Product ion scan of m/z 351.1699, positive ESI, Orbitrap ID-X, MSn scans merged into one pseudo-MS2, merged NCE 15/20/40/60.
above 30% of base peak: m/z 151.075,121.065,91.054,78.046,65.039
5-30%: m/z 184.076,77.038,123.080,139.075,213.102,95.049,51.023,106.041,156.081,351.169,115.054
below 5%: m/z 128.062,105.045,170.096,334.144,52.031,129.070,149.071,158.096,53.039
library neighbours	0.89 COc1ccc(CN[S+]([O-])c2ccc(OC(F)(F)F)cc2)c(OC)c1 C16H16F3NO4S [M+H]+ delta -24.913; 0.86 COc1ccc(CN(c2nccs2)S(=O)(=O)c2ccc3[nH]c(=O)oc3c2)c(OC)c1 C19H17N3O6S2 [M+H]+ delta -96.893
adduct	[M+H]+
candidate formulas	C18H26ClF3O (+0.6 ppm), C19H24F2N2S (-0.6 ppm), C21H22N2O3 (-1.2 ppm); 28 CHNOPSFCl formulas within 5 ppm
formula	C21H22N2O3
name	N-[(2,5-DIMETHOXYPHENYL)METHYL]-1-METHYL-4-PHENYL-1H-PYRROLE-2-CARBOXAMIDE
smiles	COc1ccc(OC)c(CNC(=O)c2cc(-c3ccccc3)cn2C)c1
